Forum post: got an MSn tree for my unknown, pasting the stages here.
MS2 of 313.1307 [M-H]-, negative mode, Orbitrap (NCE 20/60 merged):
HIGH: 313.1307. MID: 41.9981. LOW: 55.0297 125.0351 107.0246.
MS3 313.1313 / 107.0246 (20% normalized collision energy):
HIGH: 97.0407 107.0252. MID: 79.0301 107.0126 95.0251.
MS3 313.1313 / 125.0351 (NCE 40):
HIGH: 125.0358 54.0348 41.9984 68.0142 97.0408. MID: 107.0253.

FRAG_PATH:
C16H17N4O3-, minus C11H14N2O2 gives C5H3N2O-
C16H17N4O3-, minus C11H12N2O gives C5H5N2O2-
{"formula": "C16H18N4O3", "smiles": "Cn1c(=O)[nH]cc(C(=O)N2CC(N)C(c3ccccc3)C2)c1=O"}
